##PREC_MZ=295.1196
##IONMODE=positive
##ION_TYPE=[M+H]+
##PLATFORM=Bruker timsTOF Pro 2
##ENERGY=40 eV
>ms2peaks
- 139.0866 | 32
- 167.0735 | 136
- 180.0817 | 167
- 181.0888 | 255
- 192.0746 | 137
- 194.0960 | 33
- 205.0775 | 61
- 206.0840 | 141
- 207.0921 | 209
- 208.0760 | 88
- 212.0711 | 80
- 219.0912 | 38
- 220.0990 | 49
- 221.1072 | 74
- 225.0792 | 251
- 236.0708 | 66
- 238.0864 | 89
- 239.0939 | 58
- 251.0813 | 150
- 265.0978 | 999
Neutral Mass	294.1117
Precursor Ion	C16H15N4O2+
Fragments	239.0939 C13H11N4O+; 212.0711 C13H10NO2+; 180.0817 C13H10N+; 167.0735 C12H9N+
Formula	C16H14N4O2
Rdbe	12
Groups	carboxylic acid, benzene ring, pyridine
Smiles	Cc1c(C=Cc2cnnn2C)nc2ccccc2c1C(=O)O
Name	3-methyl-2-[2-(1-methyl-1H-1,2,3-triazol-5-yl)ethenyl]quinoline-4-carboxylic acid
